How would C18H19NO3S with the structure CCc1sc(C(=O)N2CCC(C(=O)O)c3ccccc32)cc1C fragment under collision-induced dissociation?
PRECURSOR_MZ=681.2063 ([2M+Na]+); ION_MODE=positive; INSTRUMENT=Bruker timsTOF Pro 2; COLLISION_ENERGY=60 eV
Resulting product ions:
{"peak_list": [[153.037, 9, "C8H9OS+"], [182.056, 2, "C10H9NNaO+"], [352.098, 100, "C18H19NNaO3S+"]]}
Collision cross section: 249.5
